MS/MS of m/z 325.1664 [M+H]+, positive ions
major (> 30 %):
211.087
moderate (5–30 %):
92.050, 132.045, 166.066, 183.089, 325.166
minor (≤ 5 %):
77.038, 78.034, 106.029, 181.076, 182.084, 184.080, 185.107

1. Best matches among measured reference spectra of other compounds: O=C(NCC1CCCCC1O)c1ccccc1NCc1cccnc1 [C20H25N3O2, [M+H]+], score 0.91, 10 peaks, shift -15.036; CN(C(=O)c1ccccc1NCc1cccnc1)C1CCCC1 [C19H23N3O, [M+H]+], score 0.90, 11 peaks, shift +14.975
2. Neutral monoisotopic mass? 324.1586
3. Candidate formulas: C18H20N4O2 (+1.5 ppm), C15H24ClF3N2 (+3.4 ppm), C16H30Cl2O2 (-9.8 ppm); 35 CHNOPSFCl formulas within 10 ppm
4. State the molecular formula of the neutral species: C18H20N4O2
5. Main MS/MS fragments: 211.087 C13H11N2O+; 185.107 C12H13N2+; 182.084 C12H10N2+; 181.076 C12H9N2+; 166.066 C12H8N+; 132.045 C8H6NO+; 92.050 C6H6N+; 77.038 C6H5+
6. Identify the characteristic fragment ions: 77.038 = phenyl
7. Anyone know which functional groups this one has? amide, lactam, aniline nitrogen, benzene ring, pyridine
8. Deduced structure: CN1CCC(NC(=O)c2ccccc2NCc2cccnc2)C1=O
9. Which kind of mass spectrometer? Bruker timsTOF Pro 2
10. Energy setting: stepped 20/40/60 eV
11. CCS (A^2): 172.4
